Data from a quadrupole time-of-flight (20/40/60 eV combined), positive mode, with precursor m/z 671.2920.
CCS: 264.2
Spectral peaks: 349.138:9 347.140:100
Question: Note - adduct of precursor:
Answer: [2M+Na]+
Question: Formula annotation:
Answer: C16H24N2O3S
Question: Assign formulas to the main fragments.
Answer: 347.140 C16H24N2NaO3S+
